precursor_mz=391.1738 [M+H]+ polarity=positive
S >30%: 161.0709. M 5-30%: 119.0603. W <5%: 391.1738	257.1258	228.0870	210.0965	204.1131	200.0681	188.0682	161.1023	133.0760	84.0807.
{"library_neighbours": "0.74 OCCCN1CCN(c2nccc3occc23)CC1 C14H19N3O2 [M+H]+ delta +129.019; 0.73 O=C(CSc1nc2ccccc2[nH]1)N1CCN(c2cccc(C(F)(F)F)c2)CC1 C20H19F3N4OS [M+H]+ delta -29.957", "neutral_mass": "390.1667", "formula": "C20H21F3N4O", "class": "Organoheterocyclic compounds > Diazinanes > Piperazines", "name": "Flibanserin", "smiles": "O=c1[nH]c2ccccc2n1CCN1CCN(c2cccc(C(F)(F)F)c2)CC1", "instrument": "Orbitrap ID-X", "collision_energy": "45% (normalized)"}
